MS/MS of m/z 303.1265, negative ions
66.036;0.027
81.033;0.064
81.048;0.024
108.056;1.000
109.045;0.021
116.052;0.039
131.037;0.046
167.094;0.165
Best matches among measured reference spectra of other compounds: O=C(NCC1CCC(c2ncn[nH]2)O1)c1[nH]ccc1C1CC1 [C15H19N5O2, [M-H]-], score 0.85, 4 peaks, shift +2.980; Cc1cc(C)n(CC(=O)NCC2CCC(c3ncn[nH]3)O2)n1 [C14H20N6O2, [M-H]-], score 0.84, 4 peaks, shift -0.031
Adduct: [M-H]-
Possible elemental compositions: C15H17FN4O2 (+0.7 ppm), C8H17FN10S (-1.5 ppm), C14H24O5S (-2.2 ppm), C8H22FN4O5P (+8.5 ppm), C11H23ClF2N2O3 (-9.0 ppm); 36 CHNOPSFCl formulas within 10 ppm
Give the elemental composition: C15H17FN4O2
Compound: 2-(2-fluorophenyl)-N-{[(2R,5S)-5-(1H-1,2,4-triazol-5-yl)oxolan-2-yl]methyl}acetamide
Top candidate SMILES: O=C(Cc1ccccc1F)NCC1CCC(c2ncn[nH]2)O1
Instrument: Bruker timsTOF Pro 2
Which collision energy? 60 eV
CCS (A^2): 175.5
